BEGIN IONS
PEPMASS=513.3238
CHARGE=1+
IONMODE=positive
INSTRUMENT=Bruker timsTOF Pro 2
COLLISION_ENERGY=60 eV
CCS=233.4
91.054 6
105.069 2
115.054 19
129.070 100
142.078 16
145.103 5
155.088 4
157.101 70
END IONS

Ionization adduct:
[2M+H]+
Mass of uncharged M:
256.1576
Formula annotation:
C16H20N2O
In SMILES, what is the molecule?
c1cccc2c1CCC21CC1CNC(=O)NC1CC1
